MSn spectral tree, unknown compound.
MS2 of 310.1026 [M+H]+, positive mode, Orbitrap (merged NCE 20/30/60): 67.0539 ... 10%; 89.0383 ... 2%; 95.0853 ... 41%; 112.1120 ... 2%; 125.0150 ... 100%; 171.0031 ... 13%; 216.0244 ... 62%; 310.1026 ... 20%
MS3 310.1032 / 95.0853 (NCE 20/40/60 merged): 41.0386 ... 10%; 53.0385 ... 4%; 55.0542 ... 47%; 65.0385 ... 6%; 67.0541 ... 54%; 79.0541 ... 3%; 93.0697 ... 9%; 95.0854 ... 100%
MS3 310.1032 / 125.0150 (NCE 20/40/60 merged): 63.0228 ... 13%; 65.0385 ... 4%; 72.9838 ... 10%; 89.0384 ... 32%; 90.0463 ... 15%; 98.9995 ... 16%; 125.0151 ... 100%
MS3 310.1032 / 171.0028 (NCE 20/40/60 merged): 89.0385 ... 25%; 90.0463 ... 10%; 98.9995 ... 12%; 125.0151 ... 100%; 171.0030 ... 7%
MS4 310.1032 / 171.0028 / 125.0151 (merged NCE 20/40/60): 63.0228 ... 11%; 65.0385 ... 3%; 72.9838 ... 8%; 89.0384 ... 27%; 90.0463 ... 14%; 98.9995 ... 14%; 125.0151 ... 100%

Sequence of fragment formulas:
C16H21ClNOS+, minus C9H10ClNOS gives C7H11+
C16H21ClNOS+, minus C9H15NOS gives C7H6Cl+
C16H21ClNOS+, minus C8H13NO gives C8H8ClS+, minus CH2S gives C7H6Cl+
FORMULA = C16H20ClNOS
SMILES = O=C(CSCc1ccccc1Cl)NC1CC2CCC1C2
